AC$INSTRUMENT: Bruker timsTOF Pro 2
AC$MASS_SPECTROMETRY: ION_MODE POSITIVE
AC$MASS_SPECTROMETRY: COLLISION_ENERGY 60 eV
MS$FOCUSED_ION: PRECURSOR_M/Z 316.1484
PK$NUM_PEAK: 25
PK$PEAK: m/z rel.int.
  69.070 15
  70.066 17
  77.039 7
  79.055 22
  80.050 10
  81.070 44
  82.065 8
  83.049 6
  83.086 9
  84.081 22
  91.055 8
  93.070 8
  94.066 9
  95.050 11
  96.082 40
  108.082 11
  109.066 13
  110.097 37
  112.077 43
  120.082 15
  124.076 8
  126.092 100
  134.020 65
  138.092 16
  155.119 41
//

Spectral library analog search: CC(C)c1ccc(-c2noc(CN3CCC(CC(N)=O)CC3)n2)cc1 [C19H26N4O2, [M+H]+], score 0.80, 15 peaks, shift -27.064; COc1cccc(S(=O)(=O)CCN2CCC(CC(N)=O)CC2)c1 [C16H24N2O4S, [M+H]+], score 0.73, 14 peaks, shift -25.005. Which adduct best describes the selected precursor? [M+H]+. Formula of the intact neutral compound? C17H21N3OS. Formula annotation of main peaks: 155.119 C8H15N2O+, 126.092 C7H12NO+, 112.077 C6H10NO+, 96.082 C6H10N+, 81.070 C6H9+. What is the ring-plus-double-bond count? 9. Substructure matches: amide, tertiary amine, benzene ring, piperidine, thiazole. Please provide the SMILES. NC(=O)CC1CCCN(Cc2nc(-c3ccccc3)cs2)C1.
